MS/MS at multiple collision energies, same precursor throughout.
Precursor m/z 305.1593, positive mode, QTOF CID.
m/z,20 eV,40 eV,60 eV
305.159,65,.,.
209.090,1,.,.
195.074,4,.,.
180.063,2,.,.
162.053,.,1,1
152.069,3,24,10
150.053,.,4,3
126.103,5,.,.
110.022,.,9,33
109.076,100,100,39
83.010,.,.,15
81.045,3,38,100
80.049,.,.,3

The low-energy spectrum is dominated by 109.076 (C6H9N2+), the high-energy spectrum by 81.045 (C4H5N2+).
ADDUCT: [M+H]+
FRAGMENTS: 152.069 C6H9F3N+, 110.022 C3H3F3N+, 109.076 C6H9N2+, 83.010 C2H2F3+, 81.045 C4H5N2+
FORMULA: C13H19F3N4O
SMILES: CCn1ccc(CNC(=O)C2CCN(CC(F)(F)F)C2)n1
NAME: N-[(1-ethyl-1H-pyrazol-3-yl)methyl]-1-(2,2,2-trifluoroethyl)pyrrolidine-3-carboxamide
